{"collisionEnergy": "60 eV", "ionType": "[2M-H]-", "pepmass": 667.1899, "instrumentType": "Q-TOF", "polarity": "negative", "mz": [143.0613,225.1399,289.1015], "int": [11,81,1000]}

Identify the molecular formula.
C16H18N2O4S
For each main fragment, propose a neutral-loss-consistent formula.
289.1015 C15H17N2O2S-
SMILES:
O=C(O)CC1CCCCN1S(=O)(=O)c1cccc2cnccc12
